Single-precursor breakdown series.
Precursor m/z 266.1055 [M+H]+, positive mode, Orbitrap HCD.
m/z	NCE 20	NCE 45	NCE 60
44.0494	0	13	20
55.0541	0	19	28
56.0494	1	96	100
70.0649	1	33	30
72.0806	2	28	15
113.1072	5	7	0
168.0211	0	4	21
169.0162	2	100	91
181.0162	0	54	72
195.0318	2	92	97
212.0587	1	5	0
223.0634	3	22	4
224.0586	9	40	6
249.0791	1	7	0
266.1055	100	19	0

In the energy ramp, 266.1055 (C13H17ClN3O+) starts as the base peak and 56.0494 (C3H6N+) ends as it.
{"formula": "C13H16ClN3O", "smiles": "CC1CCN(c2nc3cc(Cl)ccc3o2)CCN1"}
